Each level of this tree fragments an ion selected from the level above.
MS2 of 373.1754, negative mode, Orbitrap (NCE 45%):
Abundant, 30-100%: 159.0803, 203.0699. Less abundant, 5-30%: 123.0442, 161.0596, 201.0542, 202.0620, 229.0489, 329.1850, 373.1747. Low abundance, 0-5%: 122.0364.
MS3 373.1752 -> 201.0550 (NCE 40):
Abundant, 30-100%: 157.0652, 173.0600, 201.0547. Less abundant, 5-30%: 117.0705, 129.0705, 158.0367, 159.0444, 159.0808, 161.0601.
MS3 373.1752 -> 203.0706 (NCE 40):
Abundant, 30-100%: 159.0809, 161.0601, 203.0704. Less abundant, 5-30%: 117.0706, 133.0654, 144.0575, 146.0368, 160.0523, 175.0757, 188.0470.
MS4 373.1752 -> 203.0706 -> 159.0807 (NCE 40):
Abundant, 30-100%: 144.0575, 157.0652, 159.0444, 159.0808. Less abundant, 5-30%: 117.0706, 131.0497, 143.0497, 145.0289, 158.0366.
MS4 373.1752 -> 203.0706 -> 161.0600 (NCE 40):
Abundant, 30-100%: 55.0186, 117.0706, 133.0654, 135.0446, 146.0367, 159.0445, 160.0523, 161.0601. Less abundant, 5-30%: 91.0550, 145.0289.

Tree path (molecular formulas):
C20H25N2O5- -(C8H16N2O2)-> C12H9O3-
C20H25N2O5- -(C8H14N2O2)-> C12H11O3- -(CO2)-> C11H11O-
C20H25N2O5- -(C8H14N2O2)-> C12H11O3- -(C2H2O)-> C10H9O2-
adduct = [M-H]-
formula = C20H26N2O5
smiles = c12oc(=O)c(CC(=O)NCCCN3CCOCC3)c(C)c1ccc(O)c2C
name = 2-(7-hydroxy-4,8-dimethyl-2-oxo-2H-chromen-3-yl)-N-[3-(4-morpholinyl)propyl]acetamide
